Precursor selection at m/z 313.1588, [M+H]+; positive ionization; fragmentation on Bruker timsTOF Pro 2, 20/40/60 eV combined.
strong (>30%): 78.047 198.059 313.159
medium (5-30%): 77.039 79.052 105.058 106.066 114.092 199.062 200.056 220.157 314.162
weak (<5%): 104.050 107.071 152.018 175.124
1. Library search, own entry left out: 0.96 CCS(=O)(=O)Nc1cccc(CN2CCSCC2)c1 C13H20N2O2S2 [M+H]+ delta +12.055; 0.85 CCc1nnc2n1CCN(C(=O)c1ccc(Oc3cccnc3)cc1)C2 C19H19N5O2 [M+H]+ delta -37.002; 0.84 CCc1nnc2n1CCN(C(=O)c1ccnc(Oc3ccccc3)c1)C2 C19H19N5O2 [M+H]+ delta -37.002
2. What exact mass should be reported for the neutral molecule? 312.1508
3. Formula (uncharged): C15H24N2O3S
4. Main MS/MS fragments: 220.157 C13H20N2O+, 198.059 C9H12NO2S+, 114.092 C6H12NO+, 106.066 C7H8N+, 105.058 C7H7N+, 104.050 C7H6N+, 78.047 C6H6+, 77.039 C6H5+
5. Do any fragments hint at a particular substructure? 77.039 = phenyl
6. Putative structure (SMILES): CCS(=O)(=O)Nc1cccc(CN2CC(C)OC(C)C2)c1
